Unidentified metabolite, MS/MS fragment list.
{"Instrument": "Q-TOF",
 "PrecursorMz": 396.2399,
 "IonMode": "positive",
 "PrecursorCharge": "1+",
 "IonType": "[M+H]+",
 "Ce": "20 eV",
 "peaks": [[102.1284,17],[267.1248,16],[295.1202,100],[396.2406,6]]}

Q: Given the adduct [M+H]+, what is the neutral mass? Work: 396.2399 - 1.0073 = 395.2326 Da.
Mass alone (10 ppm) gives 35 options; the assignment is C22H29N5O2, error +1.3 ppm, RDBE 11.
Interpretation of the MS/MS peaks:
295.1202 C16H15N4O2+, loss of C6H15N
267.1248 C15H15N4O+, loss of C7H15NO
102.1284 C6H16N+, loss of C16H14N4O2
Cleaved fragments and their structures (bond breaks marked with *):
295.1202 *C(=O)c1ccccc1NCc1cc(-c2cnn(C)c2C)no1
267.1248 *c1ccccc1NCc1cc(-c2cnn(C)c2C)no1
102.1284 *N(CCC)C(C)C
Conclusion: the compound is CCCN(C(=O)c1ccccc1NCc1cc(-c2cnn(C)c2C)no1)C(C)C, formula C22H29N5O2.
